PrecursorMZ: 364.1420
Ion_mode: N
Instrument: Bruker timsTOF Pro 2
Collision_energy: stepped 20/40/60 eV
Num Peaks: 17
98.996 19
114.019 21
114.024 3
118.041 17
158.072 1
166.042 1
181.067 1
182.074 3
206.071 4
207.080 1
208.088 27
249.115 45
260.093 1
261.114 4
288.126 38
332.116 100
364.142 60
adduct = [M-H]-
formula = C19H19N5O3
groups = ester, amide, methoxy, pyridine, pyrazole
smiles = COC(=O)CNC(=O)c1cc(C2CC2)nc2c1c(C)nn2-c1ccccn1
